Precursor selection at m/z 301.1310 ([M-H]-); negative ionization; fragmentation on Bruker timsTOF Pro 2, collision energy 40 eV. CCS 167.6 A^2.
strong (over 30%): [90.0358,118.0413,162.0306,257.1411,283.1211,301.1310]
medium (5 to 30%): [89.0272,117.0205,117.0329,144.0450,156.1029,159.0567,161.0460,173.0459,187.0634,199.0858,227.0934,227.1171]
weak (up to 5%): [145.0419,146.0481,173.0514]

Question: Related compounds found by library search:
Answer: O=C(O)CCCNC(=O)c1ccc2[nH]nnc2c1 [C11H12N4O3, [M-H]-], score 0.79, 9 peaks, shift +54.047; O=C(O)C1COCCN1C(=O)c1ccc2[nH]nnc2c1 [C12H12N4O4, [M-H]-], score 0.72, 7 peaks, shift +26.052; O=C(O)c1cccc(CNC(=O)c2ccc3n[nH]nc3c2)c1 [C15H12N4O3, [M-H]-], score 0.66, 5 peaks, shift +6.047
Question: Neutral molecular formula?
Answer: C15H18N4O3
Question: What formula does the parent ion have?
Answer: C15H17N4O3-
Question: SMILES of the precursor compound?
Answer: O=C(O)CCC1CCCCN1C(=O)c1ccc2[nH]nnc2c1
